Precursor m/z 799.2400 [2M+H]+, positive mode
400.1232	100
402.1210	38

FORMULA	C18H20ClF2N3O3
INSTRUMENT	Bruker timsTOF Pro 2
COLLISION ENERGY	40 eV
CCS	254.3
